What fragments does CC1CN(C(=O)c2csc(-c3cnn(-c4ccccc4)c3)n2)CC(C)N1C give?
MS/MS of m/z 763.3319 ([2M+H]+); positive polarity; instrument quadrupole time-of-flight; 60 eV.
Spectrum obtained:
325.112: 100 C17H17N4OS+
311.097: 62 C16H15N4OS+
254.040: 40 C13H8N3OS+
326.107: 10 C16H16N5OS+
182.072: 10
